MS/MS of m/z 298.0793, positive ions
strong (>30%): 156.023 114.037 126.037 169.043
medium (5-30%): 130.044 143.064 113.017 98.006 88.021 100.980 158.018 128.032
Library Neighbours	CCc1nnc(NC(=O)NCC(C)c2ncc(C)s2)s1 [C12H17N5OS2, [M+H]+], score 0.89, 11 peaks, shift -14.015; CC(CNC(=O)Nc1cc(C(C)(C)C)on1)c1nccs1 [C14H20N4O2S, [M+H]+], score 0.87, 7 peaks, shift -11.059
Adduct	[M+H]+
Neutral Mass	297.0718
Candidate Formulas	C11H15N5OS2 (+0.7 ppm), C8H16N3O7P (-1.9 ppm), C10H17ClFN3O2S (+2.1 ppm), C7H16Cl2F3N5 (-4.9 ppm), C9H6F3N9 (+7.4 ppm); 44 CHNOPSFCl formulas within 10 ppm
Formula	C11H15N5OS2
Groups	urea; thiazole
Smiles	c1(CC)nnc(NC(=O)NCC(C)c2nccs2)s1
Name	3-(5-ethyl-1,3,4-thiadiazol-2-yl)-1-[2-(1,3-thiazol-2-yl)propyl]urea
Instrument	Bruker timsTOF Pro 2
Collision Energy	40 eV
Ccs	165.3
